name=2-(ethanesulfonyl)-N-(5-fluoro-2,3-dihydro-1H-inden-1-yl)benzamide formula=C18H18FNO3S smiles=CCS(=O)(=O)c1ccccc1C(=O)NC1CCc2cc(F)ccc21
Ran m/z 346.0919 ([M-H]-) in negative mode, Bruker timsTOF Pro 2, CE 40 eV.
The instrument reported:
strong (>30%): 141.002 [C6H5O2S-] 93.002 [C2H5O2S-] 63.963 [O2S-]
medium (5-30%): 195.011 [C9H7O3S-] 120.045 [C7H6NO-] 133.045 [C9H6F-] 77.039 [C6H5-]
weak (<5%): 169.033 [C8H9O2S-] 148.055 [C9H7FN-] 169.036 93.034 169.030 103.055 [C8H7-] 254.100 [C16H13FNO-]
CCS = 178.3
